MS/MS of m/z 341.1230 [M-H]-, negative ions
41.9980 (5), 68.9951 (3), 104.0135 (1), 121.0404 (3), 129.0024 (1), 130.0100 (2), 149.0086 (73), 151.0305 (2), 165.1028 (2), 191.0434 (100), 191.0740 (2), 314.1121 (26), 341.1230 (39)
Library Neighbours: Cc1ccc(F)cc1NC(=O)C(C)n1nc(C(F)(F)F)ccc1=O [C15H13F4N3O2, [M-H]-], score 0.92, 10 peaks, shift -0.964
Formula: C15H17F3N4O2
Diagnostic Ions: 41.9980 = cyanate
Groups: amide, nitrile, trifluoromethyl
Smiles: CC(C(=O)NC1(C#N)CCCCC1)n1nc(C(F)(F)F)ccc1=O
Name: N-(1-cyanocyclohexyl)-2-[6-oxo-3-(trifluoromethyl)-1,6-dihydropyridazin-1-yl]propanamide
Instrument: Orbitrap ID-X
Collision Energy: NCE 15/20/60 merged
